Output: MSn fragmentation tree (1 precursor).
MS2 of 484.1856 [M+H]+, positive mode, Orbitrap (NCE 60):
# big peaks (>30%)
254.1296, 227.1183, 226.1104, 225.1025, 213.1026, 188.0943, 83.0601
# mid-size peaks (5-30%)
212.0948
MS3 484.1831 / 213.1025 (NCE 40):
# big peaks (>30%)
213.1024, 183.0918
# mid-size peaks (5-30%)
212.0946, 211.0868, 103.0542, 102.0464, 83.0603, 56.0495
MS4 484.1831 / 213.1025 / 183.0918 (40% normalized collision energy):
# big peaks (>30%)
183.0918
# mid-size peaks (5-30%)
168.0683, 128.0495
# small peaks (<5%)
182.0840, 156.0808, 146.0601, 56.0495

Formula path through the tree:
C26H25F3N3O3+, minus C13H12F3NO2 gives C13H13N2O+, minus CH2O gives C12H11N2+
What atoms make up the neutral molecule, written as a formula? C26H24F3N3O3. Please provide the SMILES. COc1cc(C=C2CCC3COCC(c4cc(F)c(F)c(F)c4)N3C2=O)ccc1-n1cnc(C)c1. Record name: gamma-Secretase Modulators.
